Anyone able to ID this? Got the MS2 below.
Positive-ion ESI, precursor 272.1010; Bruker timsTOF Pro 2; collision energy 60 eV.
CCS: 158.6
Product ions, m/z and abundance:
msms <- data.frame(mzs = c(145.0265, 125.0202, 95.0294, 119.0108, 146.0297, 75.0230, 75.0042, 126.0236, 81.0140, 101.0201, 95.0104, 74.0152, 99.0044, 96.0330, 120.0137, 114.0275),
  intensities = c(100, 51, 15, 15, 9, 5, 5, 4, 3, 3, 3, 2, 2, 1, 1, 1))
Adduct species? [M+H]+
Give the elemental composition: C12H12F3N3O
SMILES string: c1(NCc2cc(F)c(F)cc2F)nnc(C(C)C)o1
Q: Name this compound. 5-(propan-2-yl)-N-[(2,4,5-trifluorophenyl)methyl]-1,3,4-oxadiazol-2-amine
